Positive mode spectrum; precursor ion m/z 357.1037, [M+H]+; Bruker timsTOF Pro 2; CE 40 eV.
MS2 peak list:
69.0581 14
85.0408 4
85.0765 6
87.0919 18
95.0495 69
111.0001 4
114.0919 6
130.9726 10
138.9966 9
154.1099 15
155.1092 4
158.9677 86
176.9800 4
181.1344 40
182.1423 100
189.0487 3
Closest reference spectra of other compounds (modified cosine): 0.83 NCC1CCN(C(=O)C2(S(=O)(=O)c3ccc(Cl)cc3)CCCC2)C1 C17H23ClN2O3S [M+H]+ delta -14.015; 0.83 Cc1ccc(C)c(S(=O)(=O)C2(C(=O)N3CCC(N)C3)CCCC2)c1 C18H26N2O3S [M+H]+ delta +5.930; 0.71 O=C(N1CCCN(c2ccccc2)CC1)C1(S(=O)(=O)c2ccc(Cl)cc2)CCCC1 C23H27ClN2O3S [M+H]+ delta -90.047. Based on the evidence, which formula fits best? C16H21ClN2O3S. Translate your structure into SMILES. NC1CCN(C(=O)C2(S(=O)(=O)c3ccc(Cl)cc3)CCCC2)C1.
